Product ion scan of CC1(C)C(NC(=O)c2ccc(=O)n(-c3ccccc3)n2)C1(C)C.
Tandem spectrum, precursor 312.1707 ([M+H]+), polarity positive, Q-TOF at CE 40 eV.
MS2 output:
• moz: 199.051, height: 100, annotation: C11H7N2O2+
• moz: 77.040, height: 67, annotation: C6H5+
• moz: 115.055, height: 64
• moz: 105.046, height: 32
• moz: 171.056, height: 24, annotation: C10H7N2O+
• moz: 173.071, height: 23, annotation: C10H9N2O+
• moz: 216.077, height: 23, annotation: C11H10N3O2+
• moz: 145.077, height: 9, annotation: C9H9N2+
CCS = 181.3
